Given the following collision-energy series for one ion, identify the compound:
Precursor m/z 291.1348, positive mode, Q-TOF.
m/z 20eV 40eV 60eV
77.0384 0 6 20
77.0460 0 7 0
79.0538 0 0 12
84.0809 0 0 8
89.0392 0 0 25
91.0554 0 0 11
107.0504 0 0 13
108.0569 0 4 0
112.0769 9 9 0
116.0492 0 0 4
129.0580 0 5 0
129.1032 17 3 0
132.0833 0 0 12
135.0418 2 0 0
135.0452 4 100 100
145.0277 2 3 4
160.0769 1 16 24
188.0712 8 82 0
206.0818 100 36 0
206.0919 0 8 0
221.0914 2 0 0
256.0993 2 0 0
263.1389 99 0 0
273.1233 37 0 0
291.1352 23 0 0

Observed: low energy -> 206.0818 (C11H12NO3+) base peak; high energy -> 135.0452 (C8H7O2+) base peak.
Q: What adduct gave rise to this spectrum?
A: [M+H]+
Q: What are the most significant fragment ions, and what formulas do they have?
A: 273.1233 C15H17N2O3+; 263.1389 C14H19N2O3+; 206.0818 C11H12NO3+; 188.0712 C11H10NO2+; 160.0769 C10H10NO+; 135.0452 C8H7O2+; 132.0833 C9H10N+; 129.1032 C6H13N2O+
Q: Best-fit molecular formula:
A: C15H18N2O4
Q: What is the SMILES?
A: CC1(C)C(=O)NCCN1C(=O)Cc1cccc(C(=O)O)c1
Q: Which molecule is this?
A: 3-[2-(2,2-dimethyl-3-oxopiperazin-1-yl)-2-oxoethyl]benzoic acid
